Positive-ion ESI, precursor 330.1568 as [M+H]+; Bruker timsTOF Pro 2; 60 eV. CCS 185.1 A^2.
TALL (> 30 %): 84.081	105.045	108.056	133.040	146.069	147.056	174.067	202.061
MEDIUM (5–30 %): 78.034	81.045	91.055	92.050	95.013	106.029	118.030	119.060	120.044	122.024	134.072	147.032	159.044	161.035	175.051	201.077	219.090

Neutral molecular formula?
C16H19N5O3
Interpreted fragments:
174.067 C9H8N3O+, 147.056 C8H7N2O+, 84.081 C5H10N+
Give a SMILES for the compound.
Cn1cc(-n2cc(C(=O)NC3CCCCNC3=O)ccc2=O)cn1
